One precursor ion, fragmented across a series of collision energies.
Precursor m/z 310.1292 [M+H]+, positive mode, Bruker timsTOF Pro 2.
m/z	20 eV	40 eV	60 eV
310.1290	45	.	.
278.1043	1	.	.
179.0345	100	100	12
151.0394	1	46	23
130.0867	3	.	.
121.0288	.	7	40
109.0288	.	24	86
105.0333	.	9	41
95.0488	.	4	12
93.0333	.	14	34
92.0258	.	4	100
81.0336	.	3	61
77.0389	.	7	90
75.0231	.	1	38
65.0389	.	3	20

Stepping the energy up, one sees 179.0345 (C9H7O4+) lose its lead to 92.0258 (C6H4O+).
Which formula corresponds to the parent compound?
C15H19NO6
Top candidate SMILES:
COC1CN(C(=O)c2cccc(OCC(=O)O)c2)CC1OC
